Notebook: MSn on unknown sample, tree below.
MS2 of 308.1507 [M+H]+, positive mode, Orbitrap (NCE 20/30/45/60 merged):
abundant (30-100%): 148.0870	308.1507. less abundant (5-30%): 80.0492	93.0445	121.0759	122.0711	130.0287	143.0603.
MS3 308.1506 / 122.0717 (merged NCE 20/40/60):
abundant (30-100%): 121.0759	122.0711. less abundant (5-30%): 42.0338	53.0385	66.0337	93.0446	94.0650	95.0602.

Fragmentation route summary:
C17H18N5O+, minus C11H10N2O gives C6H8N3+
Q: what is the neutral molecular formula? C17H17N5O. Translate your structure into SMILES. Cc1ccc(N2CC(N(C)C(=O)c3ccc(C#N)cc3)C2)nn1.
